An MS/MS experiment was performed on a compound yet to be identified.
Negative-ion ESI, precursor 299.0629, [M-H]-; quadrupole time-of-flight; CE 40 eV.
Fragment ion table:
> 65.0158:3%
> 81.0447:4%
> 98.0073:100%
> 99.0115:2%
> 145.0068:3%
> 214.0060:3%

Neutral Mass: 300.0715
Fragments: 98.0073 C4H4NS-, 81.0447 C4H5N2-, 65.0158 C3HN2-
Formula: C11H16N4O2S2
Rdbe: 6
Smiles: Cc1cnc(C(C)(C)NS(=O)(=O)c2cnn(C)c2)s1
